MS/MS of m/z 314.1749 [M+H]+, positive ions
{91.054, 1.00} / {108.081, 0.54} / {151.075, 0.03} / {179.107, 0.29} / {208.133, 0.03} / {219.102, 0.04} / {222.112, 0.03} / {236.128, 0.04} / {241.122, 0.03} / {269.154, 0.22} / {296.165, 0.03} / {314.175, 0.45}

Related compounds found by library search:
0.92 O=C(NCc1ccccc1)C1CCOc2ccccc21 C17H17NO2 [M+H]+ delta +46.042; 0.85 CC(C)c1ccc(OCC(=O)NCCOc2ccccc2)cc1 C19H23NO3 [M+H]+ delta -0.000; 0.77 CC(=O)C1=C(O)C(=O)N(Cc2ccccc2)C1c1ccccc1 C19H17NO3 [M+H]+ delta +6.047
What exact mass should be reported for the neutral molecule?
313.1678
What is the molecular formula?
C19H23NO3
Major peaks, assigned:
236.128 C13H18NO3+; 219.102 C13H15O3+; 179.107 C11H15O2+; 151.075 C9H11O2+; 108.081 C7H10N+; 91.054 C7H7+
Can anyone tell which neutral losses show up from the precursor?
C6H6 (benzene) to 236.128
Ring/double-bond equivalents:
9
Compound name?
N-benzyl-2-(3,4-diethoxyphenyl)acetamide
SMILES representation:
CCOc1ccc(CC(=O)NCc2ccccc2)cc1OCC
Which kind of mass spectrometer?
Orbitrap ID-X
Which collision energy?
NCE 20
